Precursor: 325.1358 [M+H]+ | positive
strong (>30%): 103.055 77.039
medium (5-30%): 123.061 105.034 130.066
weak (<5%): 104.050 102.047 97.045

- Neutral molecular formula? C19H17FN2O2
- What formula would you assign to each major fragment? 123.061 C8H8F+, 103.055 C8H7+, 77.039 C6H5+
- Which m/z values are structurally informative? 77.039 = phenyl
- Identify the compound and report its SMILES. O=C(Cc1coc(-c2ccccc2)n1)NCCc1cccc(F)c1
- Instrument: Bruker timsTOF Pro 2
- CE: 60 eV
- CCS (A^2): 172.0
